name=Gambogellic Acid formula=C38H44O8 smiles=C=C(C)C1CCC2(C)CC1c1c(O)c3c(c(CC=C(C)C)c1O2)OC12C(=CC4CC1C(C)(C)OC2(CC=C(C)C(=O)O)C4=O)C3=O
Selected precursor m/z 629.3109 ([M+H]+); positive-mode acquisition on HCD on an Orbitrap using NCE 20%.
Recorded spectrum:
30-100%: 545.2528 [C33H37O7+],573.2481 [C34H37O8+]
5-30%: 487.1746 [C29H27O7+],527.2416 [C33H35O6+],530.2657 [C33H38O6+],561.2477 [C33H37O8+],601.3148 [C37H45O7+],629.3104 [C38H45O8+]
0-5%: 255.1020 [C16H15O3+],462.2038 [C28H30O6+]
